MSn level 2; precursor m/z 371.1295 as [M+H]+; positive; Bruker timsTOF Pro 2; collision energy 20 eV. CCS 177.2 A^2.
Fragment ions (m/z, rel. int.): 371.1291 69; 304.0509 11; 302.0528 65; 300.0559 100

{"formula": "C18H24Cl2N2O2", "smiles": "c1(C(C(=O)OC)N2CCCC(N3CCCC3)C2)cccc(Cl)c1Cl"}
